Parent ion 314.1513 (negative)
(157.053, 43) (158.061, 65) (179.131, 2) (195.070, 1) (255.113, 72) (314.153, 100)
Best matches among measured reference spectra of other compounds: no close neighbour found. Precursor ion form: [M-H]-. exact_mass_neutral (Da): 315.1583. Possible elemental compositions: C17H21N3O3 (+0.9 ppm), C12H24F3N3OS (-2.0 ppm), C10H18FN9O2 (+5.8 ppm), C17H21F4N (-7.7 ppm), C13H17N9O (+9.4 ppm); 34 CHNOPSFCl formulas within 10 ppm. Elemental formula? C17H21N3O3. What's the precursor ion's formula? C17H20N3O3-. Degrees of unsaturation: 9. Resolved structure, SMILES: NC(=O)CC1(O)CCCN(Cc2cc3ccccc3[nH]c2=O)C1. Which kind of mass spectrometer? Bruker timsTOF Pro 2. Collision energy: 20/40/60 eV combined. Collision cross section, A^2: 174.0.
